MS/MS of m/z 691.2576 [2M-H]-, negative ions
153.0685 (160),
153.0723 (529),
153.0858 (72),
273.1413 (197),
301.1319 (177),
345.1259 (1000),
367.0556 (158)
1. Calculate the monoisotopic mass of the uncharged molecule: 346.1317
2. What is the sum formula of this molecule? C21H18N2O3
3. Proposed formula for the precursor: C42H35N4O6-
4. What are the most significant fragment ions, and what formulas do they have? 345.1259 C21H17N2O3-, 273.1413 C19H17N2-, 153.0723 C12H9-, 153.0685 C7H9N2O2-
5. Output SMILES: n1cc(C(=O)O)ccc1C(=O)N(C)Cc1ccccc1-c1ccccc1
6. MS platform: Bruker timsTOF Pro 2
7. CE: 20/40/60 eV combined
8. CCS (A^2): 250.5
